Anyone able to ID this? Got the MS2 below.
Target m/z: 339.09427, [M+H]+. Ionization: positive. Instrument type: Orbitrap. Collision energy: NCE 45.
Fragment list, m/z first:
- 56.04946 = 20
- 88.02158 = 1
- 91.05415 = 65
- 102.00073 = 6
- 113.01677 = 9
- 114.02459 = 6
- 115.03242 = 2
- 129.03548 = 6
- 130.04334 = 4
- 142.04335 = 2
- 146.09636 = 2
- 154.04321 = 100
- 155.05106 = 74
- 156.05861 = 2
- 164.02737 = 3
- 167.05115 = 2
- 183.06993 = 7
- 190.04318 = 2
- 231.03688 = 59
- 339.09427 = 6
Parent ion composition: C14H19N4O2S2+. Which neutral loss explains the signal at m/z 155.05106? C8H10NO2S. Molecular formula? C14H18N4O2S2. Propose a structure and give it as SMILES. c1ccc(CS(=O)(=O)N2CC(N(C)c3nc(C)ns3)C2)cc1.
